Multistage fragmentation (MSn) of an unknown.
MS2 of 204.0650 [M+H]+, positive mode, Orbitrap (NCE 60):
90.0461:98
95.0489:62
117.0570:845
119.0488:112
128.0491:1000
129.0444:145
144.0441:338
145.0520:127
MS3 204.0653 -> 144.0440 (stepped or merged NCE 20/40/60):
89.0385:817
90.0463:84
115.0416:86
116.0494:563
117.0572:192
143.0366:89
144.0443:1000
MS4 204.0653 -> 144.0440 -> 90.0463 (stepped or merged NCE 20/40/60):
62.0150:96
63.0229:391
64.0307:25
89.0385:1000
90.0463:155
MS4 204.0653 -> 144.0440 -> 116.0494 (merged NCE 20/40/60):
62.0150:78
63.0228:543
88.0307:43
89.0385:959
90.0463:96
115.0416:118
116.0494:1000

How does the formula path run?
C11H10NO3+ -(C2H4O2)-> C9H6NO+ -(CO)-> C8H6N+
Which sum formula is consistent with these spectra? C11H9NO3. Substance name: 3-methoxyquinoline-4-carboxylic acid. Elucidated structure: c1ccc2c(C(=O)O)c(OC)cnc2c1.
